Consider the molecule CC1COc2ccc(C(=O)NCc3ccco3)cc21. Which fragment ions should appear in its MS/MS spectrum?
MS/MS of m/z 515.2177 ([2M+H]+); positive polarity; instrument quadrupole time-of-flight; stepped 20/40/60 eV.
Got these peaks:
- Dominant: 161.0603, 258.1132
- Intermediate: 81.0343, 190.0871
- Minor: 149.0237
Ion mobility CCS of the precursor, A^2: 224.4
